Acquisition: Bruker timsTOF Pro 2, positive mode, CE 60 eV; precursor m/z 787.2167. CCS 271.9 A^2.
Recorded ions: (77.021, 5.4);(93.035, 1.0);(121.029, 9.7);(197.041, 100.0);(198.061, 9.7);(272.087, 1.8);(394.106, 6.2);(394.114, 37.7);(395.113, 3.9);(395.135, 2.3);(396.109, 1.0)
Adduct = [2M+H]+
Formula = C19H18ClF2N3O2
Fragments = 197.041 C10H7F2O2+; 77.021 C3H3F2+
Smiles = c1cc(C(=O)N2CCC(c3ncc(Cl)cn3)CC2)ccc1OC1CC1(F)F
